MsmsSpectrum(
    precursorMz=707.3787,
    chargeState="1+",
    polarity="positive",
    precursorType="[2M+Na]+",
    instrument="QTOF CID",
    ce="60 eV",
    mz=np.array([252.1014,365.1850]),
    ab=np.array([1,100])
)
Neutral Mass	342.1943
Formula	C20H26N2O3
Smiles	c1ccc(CN(Cc2cccc(C)c2)C(=O)C2CC(OC)CN2C)o1
Name	(2S,4S)-N-[(furan-2-yl)methyl]-4-methoxy-1-methyl-N-[(3-methylphenyl)methyl]pyrrolidine-2-carboxamide
